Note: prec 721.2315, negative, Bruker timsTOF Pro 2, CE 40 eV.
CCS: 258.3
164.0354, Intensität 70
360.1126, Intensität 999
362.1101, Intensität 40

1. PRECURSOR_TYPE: [2M-H]-
2. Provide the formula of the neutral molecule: C18H20ClN3O3
3. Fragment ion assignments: 360.1126 C18H19ClN3O3-, 164.0354 C8H6NO3-
4. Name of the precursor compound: 1-{2-[4-(3-chlorophenyl)piperazin-1-yl]-2-oxoethyl}-4-hydroxy-6-methyl-1,2-dihydropyridin-2-one
5. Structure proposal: n1(CC(=O)N2CCN(c3cccc(Cl)c3)CC2)c(C)cc(O)cc1=O
